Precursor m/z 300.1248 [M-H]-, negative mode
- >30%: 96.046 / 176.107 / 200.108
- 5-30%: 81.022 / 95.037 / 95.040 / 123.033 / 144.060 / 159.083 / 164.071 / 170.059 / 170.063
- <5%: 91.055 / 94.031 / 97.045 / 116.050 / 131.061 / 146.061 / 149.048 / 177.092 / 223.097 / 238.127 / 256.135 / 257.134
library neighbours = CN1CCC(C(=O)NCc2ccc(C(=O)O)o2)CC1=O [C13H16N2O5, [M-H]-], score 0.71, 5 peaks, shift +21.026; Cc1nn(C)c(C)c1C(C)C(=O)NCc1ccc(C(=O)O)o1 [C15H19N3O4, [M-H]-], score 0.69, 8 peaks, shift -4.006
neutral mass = 301.1314
candidate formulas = C10H19N7O2S (-0.1 ppm), C17H19NO4 (+2.2 ppm), C12H20ClN5O2 (+5.1 ppm), C7H18ClF2N9 (-7.0 ppm), C12H17F2N5O2 (-9.8 ppm); 31 CHNOPSFCl formulas within 10 ppm
formula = C17H19NO4
precursor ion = C17H18NO4-
fragments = 256.135 C16H18NO2-, 176.107 C11H14NO-, 159.083 C11H11O-, 144.060 C10H8O-, 123.033 C6H5NO2-, 96.046 C5H6NO-, 95.040 C5H5NO-
neutral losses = CO2 (carbon dioxide) to 256.135
smiles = CC(C)(Cc1ccccc1)C(=O)NCc1ccc(C(=O)O)o1
instrument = Bruker timsTOF Pro 2
collision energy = 40 eV
ccs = 175.8
